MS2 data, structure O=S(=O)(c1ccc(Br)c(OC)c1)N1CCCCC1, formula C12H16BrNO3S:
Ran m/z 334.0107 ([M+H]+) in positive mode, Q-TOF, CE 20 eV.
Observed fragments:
moderate [5-30%]	84.0810; 184.9606; 200.9553
major [>30%]	248.9217; 334.0106
